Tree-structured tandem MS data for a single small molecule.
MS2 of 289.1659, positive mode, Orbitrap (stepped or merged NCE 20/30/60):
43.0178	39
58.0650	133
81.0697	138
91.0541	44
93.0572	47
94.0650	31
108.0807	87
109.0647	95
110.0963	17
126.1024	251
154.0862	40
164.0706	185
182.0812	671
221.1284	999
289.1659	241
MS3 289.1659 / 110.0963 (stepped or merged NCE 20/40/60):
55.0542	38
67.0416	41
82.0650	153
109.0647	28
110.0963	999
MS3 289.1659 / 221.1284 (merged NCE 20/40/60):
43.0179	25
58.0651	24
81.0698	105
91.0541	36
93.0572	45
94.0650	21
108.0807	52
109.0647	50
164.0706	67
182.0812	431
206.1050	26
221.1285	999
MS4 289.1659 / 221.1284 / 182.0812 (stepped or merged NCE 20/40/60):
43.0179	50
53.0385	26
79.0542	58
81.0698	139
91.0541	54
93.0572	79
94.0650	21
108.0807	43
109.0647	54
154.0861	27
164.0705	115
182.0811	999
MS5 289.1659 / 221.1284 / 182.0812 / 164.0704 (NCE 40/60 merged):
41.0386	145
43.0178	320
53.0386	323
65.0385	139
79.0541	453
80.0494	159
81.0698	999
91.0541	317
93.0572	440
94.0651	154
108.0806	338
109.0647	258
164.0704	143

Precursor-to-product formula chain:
C15H21N4O2+, minus C8H9N3O2 gives C7H12N+
C15H21N4O2+, minus C3H4N2 gives C12H17N2O2+
Fragmented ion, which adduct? [M+H]+
Which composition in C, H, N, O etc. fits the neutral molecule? C15H20N4O2
Enter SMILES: CCc1[nH]c(=O)c(C(=O)N(C)CCn2cccn2)cc1C
